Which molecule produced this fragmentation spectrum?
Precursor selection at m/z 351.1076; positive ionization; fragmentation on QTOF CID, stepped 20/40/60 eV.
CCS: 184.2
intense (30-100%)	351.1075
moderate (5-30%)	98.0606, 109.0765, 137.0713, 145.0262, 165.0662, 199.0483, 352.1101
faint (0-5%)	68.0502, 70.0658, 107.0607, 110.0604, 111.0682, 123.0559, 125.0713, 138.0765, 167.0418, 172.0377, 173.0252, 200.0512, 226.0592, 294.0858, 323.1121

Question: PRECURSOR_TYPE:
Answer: [M+H]+
Question: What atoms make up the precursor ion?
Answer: C16H14F3N4O2+
Question: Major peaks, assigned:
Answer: 199.0483 C9H6F3N2+, 145.0262 C7H4F3+, 137.0713 C7H9N2O+, 109.0765 C6H9N2+, 107.0607 C6H7N2+
Question: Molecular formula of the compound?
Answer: C16H13F3N4O2
Question: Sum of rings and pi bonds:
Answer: 11
Question: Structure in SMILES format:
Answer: c1ccc(-c2noc(Cn3cnc(C)c(C)c3=O)n2)cc1C(F)(F)F
